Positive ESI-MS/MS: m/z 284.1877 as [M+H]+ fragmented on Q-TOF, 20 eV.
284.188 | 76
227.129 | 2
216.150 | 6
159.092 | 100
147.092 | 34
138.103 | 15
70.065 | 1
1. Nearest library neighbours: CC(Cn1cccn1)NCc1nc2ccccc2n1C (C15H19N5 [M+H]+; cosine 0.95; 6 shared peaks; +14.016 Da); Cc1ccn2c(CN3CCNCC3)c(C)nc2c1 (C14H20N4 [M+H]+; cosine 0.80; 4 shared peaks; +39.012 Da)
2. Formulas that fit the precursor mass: C16H21N5 (+2.6 ppm), C12H27ClFN3O (-7.9 ppm), C13H27F2NOS (+8.1 ppm); 11 CHNOPSFCl formulas within 10 ppm
3. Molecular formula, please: C16H21N5
4. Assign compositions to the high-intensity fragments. 216.150 C13H18N3+, 159.092 C10H11N2+, 147.092 C9H11N2+, 138.103 C7H12N3+
5. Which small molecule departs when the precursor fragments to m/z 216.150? C3H4N2
6. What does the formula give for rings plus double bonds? 9
7. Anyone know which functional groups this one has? secondary amine, benzene ring, imidazole, pyrazole
8. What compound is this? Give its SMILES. CCn1c(CNC(C)Cn2cccn2)nc2ccccc21
